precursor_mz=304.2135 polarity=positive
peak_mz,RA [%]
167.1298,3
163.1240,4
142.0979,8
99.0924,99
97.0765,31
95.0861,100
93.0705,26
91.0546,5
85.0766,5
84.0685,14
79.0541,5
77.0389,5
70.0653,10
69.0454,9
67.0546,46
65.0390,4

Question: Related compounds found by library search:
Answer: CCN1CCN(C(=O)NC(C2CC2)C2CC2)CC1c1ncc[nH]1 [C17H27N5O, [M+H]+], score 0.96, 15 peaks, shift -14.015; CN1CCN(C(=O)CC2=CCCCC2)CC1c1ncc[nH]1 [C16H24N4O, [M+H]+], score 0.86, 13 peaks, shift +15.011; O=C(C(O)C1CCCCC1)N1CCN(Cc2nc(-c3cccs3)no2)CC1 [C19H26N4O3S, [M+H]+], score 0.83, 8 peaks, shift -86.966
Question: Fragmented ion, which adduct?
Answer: [M+H]+
Question: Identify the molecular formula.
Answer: C16H25N5O
Question: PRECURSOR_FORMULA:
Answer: C16H26N5O+
Question: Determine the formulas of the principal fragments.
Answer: 99.0924 C5H11N2+; 95.0861 C7H11+; 67.0546 C5H7+
Question: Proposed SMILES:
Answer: CN1CCN(C(=O)NC(C2CC2)C2CC2)CC1c1ncc[nH]1
Question: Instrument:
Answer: Bruker timsTOF Pro 2
Question: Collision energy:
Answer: 40 eV
Question: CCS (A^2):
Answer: 173.4
